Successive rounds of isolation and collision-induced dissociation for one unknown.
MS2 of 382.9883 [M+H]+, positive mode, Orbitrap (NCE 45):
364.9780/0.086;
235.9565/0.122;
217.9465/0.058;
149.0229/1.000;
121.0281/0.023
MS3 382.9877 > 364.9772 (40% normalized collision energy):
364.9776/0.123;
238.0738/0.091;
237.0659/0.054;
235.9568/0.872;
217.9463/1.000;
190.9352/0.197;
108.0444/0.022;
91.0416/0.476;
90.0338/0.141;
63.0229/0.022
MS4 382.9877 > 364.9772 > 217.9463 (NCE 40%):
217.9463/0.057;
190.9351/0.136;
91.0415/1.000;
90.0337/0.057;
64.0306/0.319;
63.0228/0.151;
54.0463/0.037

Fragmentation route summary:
C14H12IN2O3+ -(H2O)-> C14H10IN2O2+ -(C8H5NO2)-> C6H5IN+
Formula	C14H11IN2O3
Smiles	c1(C(=O)Nc2ccc(I)c(C)n2)ccc2c(c1)OCO2
Name	N-(5-iodo-6-methylpyridin-2-yl)-1,3-benzodioxole-5-carboxamide
